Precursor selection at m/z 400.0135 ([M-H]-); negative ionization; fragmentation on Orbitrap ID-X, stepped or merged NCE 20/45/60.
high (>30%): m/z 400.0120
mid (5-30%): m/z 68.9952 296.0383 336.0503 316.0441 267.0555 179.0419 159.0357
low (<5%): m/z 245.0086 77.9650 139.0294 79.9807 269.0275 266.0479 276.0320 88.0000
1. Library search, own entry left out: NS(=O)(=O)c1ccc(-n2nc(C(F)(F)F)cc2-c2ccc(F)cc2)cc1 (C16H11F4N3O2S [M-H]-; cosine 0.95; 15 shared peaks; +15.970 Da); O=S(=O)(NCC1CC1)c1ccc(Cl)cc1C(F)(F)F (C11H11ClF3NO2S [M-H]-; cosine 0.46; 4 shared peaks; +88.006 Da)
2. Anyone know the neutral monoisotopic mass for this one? 401.0213
3. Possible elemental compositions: C14H22Cl2NO2PS2 (+0.3 ppm), C21H8ClN3O4 (+1.1 ppm), C16H11ClF3N3O2S (-1.2 ppm), C15H8F4N3O4P (+4.8 ppm); 108 CHNOPSFCl formulas within 5 ppm
4. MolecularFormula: C16H11ClF3N3O2S
5. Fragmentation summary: 68.9952 CF3-
6. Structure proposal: Clc1ccc(-c2cc(C(F)(F)F)nn2-c2ccc(S(N)(=O)=O)cc2)cc1
